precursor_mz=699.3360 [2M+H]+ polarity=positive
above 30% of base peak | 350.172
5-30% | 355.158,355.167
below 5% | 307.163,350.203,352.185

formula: C17H23N3O5
fragments: 350.172 C17H24N3O5+
rdbe: 8
instrument: Bruker timsTOF Pro 2
collision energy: 20 eV
ccs: 257.6
